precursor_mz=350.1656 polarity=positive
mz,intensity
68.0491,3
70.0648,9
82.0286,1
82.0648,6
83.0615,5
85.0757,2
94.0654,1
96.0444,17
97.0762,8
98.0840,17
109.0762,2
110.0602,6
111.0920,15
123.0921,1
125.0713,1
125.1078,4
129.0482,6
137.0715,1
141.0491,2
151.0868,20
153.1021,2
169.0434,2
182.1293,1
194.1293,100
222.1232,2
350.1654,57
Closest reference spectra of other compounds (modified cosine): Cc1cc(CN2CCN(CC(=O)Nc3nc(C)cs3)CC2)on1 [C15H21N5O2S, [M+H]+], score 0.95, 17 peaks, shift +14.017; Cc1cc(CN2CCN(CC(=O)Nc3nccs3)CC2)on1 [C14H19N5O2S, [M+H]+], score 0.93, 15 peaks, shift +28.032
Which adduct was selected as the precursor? [M+H]+
Deduce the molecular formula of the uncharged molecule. C16H23N5O2S
Identify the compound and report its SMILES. C(C(=O)Nc1nc(C)c(C)s1)N1CCN(Cc2cc(C)no2)CC1
MS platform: Bruker timsTOF Pro 2
Energy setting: stepped 20/40/60 eV
CCS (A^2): 188.6
